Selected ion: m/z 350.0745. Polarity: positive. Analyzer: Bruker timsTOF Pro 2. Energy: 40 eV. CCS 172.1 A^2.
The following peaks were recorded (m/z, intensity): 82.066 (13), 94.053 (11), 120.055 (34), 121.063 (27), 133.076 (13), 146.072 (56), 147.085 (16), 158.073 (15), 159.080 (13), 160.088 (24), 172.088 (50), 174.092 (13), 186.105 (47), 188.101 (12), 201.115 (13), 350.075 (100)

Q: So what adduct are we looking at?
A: [M+H]+
Q: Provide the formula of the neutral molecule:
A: C14H15N5O2S2
Q: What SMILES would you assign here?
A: C1(c2nnc3ccccn23)CCCN(S(=O)(=O)c2cscn2)C1
